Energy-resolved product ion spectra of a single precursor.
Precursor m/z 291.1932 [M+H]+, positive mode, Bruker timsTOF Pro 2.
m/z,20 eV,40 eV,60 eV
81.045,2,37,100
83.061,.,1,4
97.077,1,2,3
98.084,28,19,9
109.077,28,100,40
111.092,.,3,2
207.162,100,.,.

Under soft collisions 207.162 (C11H19N4+) leads; under hard collisions 81.045 (C4H5N2+) leads.
formula: C14H22N6O
smiles: CCn1nccc1CN1CCN(C)C(c2nc(C)no2)C1
name: 4-[(1-ethyl-1H-pyrazol-5-yl)methyl]-1-methyl-2-(3-methyl-1,2,4-oxadiazol-5-yl)piperazine
